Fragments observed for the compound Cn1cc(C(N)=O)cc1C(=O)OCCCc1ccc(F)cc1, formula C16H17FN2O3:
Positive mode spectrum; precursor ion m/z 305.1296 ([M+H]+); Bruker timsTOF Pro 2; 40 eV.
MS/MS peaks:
strong (>30%): 109.0452
medium (5-30%): 82.0657 152.0351
weak (<5%): 83.0294 108.0453
Collision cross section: 165.1
